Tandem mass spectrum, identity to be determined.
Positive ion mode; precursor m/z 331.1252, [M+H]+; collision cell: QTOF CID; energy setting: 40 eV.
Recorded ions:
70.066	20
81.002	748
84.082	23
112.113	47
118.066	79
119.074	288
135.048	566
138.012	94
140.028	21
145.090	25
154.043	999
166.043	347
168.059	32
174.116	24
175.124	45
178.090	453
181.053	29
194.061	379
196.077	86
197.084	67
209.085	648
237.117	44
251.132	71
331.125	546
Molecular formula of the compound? C15H23ClN2O2S. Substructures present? tertiary amine; aniline nitrogen; benzene ring; piperazine; aryl chloride. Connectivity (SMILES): CC(CN1CCN(c2ccc(Cl)cc2)CC1)CS(C)(=O)=O.
